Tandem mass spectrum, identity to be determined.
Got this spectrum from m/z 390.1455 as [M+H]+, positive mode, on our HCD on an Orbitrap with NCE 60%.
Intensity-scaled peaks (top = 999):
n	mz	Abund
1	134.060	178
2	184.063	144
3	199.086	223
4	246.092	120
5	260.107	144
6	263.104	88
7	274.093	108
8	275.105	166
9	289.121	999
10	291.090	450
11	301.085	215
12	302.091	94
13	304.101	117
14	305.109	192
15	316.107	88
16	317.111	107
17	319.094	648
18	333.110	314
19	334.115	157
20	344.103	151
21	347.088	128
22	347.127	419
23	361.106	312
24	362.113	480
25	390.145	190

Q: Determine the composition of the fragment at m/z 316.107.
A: C19H14N3O2+
Q: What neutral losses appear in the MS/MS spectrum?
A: C2H4 (ethylene) to 362.113; C2H6O (ethanol) to 344.103; C3H6O2 (C3H6O2 (methyl acetate or propionic acid)) to 316.107
Q: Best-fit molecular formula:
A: C22H19N3O4
Q: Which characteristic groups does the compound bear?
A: carboxylic acid, methoxy, benzene ring, pyridine, pyrazole
Q: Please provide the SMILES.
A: CCOc1ccc(-c2[nH]nc3nc(-c4cccc(OC)c4)cc(C(=O)O)c23)cc1
